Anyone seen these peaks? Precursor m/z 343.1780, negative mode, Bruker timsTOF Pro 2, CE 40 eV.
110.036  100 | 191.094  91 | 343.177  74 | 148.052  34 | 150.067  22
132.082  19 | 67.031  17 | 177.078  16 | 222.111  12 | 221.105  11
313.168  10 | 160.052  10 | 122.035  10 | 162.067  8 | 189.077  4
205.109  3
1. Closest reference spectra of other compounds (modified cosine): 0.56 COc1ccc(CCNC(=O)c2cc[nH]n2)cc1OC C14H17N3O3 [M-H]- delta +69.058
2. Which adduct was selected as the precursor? [M-H]-
3. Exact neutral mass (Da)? 344.1848
4. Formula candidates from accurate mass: C11H30ClN6O2P (-1.1 ppm), C17H32Cl2F2 (+1.1 ppm), C18H24N4O3 (+1.3 ppm), C13H30F2N4S2 (-7.9 ppm), C15H25F5N2O (-10.0 ppm); 44 CHNOPSFCl formulas within 10 ppm
5. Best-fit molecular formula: C18H24N4O3
6. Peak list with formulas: 191.094 C9H11N4O-, 148.052 C7H6N3O-, 110.036 C4H4N3O-
7. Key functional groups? amide, alcohol, tertiary amine, benzene ring, morpholine, imidazole
8. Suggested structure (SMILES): CC1COCC(CO)(CNC(=O)c2ncc[nH]2)N1Cc1ccccc1
9. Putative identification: N-{[(3S,5R)-4-benzyl-3-(hydroxymethyl)-5-methylmorpholin-3-yl]methyl}-1H-imidazole-2-carboxamide
